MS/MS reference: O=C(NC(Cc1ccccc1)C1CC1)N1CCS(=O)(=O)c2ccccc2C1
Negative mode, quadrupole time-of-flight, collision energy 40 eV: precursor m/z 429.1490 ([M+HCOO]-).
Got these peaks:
strong (>30%): 132.0816 [C9H10N-] 196.0439 [C9H10NO2S-]
medium (5-30%): 130.0657 [C9H8N-]
